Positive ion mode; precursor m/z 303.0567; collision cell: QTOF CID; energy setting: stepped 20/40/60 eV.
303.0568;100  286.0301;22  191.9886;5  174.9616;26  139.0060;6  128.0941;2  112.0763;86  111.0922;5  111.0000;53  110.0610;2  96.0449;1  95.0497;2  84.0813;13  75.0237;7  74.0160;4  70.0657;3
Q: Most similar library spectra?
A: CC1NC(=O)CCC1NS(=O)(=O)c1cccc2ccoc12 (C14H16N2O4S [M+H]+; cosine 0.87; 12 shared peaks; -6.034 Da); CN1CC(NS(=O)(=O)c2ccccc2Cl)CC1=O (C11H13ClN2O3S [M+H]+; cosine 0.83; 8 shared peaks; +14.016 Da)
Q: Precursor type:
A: [M+H]+
Q: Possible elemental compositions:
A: C12H15ClN2O3S (+0.8 ppm), C11H17Cl2FO4 (+2.1 ppm), C12H18Cl2F2S (+6.6 ppm), C9H15FO8S (+7.5 ppm); 66 CHNOPSFCl formulas within 10 ppm
Q: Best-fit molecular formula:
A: C12H15ClN2O3S
Q: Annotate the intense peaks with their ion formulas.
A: 286.0301 C12H13ClNO3S+; 191.9886 C6H7ClNO2S+; 174.9616 C6H4ClO2S+; 112.0763 C6H10NO+; 111.0922 C6H11N2+; 111.0000 C6H4Cl+; 84.0813 C5H10N+; 75.0237 C6H3+
Q: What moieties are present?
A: lactam, sulfonamide, benzene ring, aryl chloride
Q: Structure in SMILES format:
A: CC1NC(=O)CCC1NS(=O)(=O)c1ccccc1Cl
